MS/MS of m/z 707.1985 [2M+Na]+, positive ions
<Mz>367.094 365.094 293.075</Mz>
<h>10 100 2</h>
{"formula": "C15H19FN2O4S", "instrument": "Bruker timsTOF Pro 2", "collision_energy": "stepped 20/40/60 eV", "ccs": "247.9"}
